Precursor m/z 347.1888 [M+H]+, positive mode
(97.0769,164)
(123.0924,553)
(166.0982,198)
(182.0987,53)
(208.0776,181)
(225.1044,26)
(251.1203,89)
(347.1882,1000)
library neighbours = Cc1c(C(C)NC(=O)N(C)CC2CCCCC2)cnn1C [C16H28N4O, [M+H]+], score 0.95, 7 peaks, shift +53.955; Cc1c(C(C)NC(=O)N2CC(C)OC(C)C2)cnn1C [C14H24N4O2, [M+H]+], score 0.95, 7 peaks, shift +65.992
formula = C18H23FN4O2
smiles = Cc1nn(C)cc1C(C)NC(=O)N1CCOC(c2ccccc2F)C1
instrument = Bruker timsTOF Pro 2
collision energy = 20 eV
ccs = 188.0
